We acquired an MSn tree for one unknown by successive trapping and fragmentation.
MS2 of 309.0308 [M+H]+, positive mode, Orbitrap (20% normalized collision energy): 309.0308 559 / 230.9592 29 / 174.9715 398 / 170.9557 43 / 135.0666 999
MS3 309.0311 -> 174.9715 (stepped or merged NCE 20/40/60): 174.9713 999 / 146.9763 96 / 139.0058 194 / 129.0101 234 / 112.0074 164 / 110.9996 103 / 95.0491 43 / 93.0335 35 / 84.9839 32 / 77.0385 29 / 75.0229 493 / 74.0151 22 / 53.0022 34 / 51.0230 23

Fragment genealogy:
C13H11Cl2N4O+ -(C6H6N4)-> C7H5Cl2O+
Formula: C13H10Cl2N4O
Smiles: c1c(Cl)cc(CNc2ccc3n[nH]nc3c2)c(O)c1Cl
